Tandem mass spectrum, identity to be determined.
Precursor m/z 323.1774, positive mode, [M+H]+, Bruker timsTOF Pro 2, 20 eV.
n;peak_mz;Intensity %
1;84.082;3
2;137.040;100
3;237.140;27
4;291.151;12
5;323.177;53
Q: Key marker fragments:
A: 84.082 = tetrahydropyridinium (piperidine type)
Q: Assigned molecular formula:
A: C17H23FN2O3
Q: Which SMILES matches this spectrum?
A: COCCC(=O)N1CCC(NC(=O)c2ccc(F)cc2C)CC1
